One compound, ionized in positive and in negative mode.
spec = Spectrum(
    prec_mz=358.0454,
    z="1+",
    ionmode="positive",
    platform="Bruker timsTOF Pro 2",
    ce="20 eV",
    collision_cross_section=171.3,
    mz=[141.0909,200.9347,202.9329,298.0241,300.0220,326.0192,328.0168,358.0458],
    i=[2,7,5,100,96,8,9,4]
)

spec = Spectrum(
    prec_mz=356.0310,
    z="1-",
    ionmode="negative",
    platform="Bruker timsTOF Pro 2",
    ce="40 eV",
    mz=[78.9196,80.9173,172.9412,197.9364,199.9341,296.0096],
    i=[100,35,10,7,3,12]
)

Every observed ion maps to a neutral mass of 357.0381 from 358.0454 as [M+H]+, 357.0383 from 356.0310 as [M-H]-.
Question: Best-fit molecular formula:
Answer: C15H17BrFNO3
Question: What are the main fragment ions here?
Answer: from the [M+H]+ precursor, 326.0192 C14H14BrFNO2+; 298.0241 C13H14BrFNO+; 200.9347 C7H3BrFO+
Question: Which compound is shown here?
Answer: methyl 1-(3-bromo-5-fluorobenzamido)cyclohexane-1-carboxylate
Question: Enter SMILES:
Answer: COC(=O)C1(NC(=O)c2cc(F)cc(Br)c2)CCCCC1
